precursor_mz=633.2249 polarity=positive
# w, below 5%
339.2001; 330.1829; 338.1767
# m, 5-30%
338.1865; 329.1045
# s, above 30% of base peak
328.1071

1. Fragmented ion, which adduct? [2M+Na]+
2. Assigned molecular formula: C15H16FN3O3
3. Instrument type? Bruker timsTOF Pro 2
4. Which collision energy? 40 eV
5. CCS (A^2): 266.7
